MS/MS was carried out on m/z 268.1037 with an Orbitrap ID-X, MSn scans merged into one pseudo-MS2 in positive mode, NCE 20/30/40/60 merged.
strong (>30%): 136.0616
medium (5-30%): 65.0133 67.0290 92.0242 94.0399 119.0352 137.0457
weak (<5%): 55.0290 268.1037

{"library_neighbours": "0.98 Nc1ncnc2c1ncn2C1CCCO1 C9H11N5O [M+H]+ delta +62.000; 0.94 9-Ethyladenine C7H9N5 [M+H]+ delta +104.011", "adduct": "[M+H]+", "formula": "C10H13N5O4", "np_class": "Carbohydrates > Nucleosides", "smiles": "Nc1ncnc2c1ncn2C1OC(CO)C(O)C1O"}
